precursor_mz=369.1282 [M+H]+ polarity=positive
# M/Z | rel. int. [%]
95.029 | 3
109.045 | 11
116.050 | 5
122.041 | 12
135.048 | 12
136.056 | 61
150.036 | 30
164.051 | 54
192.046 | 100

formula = C17H21FN2O4S
name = N-cyclopropyl-7-fluoro-N-(1-methanesulfonylpropan-2-yl)-2-oxo-1,2,3,4-tetrahydroquinoline-6-carboxamide
smiles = CC(CS(C)(=O)=O)N(C(=O)c1cc2c(cc1F)NC(=O)CC2)C1CC1
instrument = Bruker timsTOF Pro 2
collision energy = 60 eV
ccs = 181.4
